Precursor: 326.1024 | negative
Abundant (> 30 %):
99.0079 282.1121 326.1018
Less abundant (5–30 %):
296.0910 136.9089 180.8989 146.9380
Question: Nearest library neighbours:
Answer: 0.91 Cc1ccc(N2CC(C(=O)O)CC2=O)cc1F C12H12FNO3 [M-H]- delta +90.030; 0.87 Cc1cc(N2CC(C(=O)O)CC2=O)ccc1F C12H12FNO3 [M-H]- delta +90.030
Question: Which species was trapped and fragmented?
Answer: [M-H]-
Question: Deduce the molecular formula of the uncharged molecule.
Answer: C18H17NO5
Question: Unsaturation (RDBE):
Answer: 11
Question: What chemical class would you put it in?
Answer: Diphenylethers
Question: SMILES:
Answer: C1C(C(=O)O)CC(=O)N1c1ccc(Oc2ccccc2OC)cc1
Question: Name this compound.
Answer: 1-[4-(2-methoxyphenoxy)phenyl]-5-oxopyrrolidine-3-carboxylic acid
Question: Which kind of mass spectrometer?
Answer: Orbitrap ID-X
Question: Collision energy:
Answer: 20% (normalized)
